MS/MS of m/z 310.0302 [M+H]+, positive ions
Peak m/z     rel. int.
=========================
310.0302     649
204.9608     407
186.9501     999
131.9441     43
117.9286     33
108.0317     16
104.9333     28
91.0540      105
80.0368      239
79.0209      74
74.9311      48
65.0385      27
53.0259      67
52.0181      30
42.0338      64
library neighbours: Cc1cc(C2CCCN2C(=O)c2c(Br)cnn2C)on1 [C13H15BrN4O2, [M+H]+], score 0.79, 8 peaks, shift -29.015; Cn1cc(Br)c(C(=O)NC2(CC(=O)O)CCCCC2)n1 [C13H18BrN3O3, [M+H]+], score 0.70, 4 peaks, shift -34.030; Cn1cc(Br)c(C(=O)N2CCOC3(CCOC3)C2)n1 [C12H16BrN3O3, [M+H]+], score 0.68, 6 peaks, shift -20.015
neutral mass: 309.0225
formula: C11H12BrN5O
smiles: Cc1cc(C)nc(NC(=O)c2nn(C)cc2Br)n1
name: 4-bromo-N-(4,6-dimethylpyrimidin-2-yl)-1-methyl-1H-pyrazole-3-carboxamide
instrument: Orbitrap ID-X, MSn scans merged into one pseudo-MS2
collision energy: stepped or merged NCE 20/30/40/60
